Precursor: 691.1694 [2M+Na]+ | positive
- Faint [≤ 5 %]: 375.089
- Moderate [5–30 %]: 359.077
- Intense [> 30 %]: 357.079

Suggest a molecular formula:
C14H17ClF2N2O3
Which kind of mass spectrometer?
Bruker timsTOF Pro 2
Which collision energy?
20 eV
Collision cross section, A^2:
261.1
